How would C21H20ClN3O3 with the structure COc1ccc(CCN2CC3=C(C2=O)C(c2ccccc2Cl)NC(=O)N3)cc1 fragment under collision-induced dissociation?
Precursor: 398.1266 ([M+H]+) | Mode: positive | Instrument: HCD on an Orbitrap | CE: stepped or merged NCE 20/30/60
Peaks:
pico 398.126 intens. 100 (C21H21ClN3O3+) / pico 135.080 intens. 86 (C9H11O+) / pico 105.070 intens. 26 (C8H9+) / pico 79.054 intens. 6 (C6H7+) / pico 286.118 intens. 6 (C15H16N3O3+) / pico 103.054 intens. 5 (C8H7+) / pico 213.126 intens. 4 (C13H15N3+) / pico 120.057 intens. 4
